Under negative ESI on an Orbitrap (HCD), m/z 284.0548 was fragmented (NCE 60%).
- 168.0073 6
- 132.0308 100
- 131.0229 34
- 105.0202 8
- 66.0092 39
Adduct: [M-H]-
Formula: C10H12ClN5O3
Fragments: 168.0073 C5H3ClN5-; 132.0308 C5H2N5-; 131.0229 C5HN5-
Class: Purine 2-deoxyribonucleosides
Name: Cladribine
Smiles: Nc1nc(Cl)nc2c1ncn2C1CC(O)C(CO)O1
